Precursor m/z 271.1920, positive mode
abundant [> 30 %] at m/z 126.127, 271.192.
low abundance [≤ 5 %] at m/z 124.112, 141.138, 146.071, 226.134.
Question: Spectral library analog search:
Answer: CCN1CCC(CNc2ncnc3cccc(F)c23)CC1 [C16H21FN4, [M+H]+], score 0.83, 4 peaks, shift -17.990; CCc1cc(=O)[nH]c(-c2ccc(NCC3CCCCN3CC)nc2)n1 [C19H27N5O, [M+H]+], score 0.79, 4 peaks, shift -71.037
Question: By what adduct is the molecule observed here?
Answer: [M+H]+
Question: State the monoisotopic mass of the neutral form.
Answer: 270.1844
Question: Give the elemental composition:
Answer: C16H22N4
Question: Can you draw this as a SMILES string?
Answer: c1cccc2ncnc(NCC3CCN(CC)CC3)c12
Question: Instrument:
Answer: Orbitrap ID-X
Question: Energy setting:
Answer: NCE 20%
